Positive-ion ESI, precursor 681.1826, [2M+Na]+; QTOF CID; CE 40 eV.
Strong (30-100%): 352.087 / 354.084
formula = C14H20ClN3O2S
